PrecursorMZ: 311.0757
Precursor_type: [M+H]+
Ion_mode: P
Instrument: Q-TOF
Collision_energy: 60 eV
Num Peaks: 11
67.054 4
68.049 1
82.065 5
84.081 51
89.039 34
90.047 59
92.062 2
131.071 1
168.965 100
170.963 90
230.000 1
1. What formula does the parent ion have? C14H20BrN2O+
2. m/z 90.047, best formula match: C7H6+
3. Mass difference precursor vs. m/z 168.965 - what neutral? C7H14N2O
4. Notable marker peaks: 84.081 = tetrahydropyridinium (piperidine type)
5. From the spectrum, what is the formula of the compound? C14H19BrN2O
6. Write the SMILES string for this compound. CN(C(=O)Cc1ccccc1Br)C1CCNCC1
